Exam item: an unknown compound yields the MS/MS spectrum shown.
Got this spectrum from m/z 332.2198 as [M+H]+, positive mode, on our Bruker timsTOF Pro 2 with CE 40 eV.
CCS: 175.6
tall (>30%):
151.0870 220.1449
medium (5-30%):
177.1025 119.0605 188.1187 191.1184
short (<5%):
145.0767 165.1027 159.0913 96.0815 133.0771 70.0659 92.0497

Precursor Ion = C16H26N7O+
Fragments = 220.1449 C12H18N3O+, 191.1184 C11H15N2O+, 188.1187 C11H14N3+, 177.1025 C10H13N2O+, 151.0870 C8H11N2O+, 145.0767 C9H9N2+, 119.0605 C7H7N2+
Formula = C16H25N7O
Groups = methoxy; tertiary amine; piperidine; pyrimidine
Smiles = CCCn1nnnc1CN1CCCC(c2ccnc(COC)n2)C1
Name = 2-(methoxymethyl)-4-{1-[(1-propyl-1H-1,2,3,4-tetrazol-5-yl)methyl]piperidin-3-yl}pyrimidine
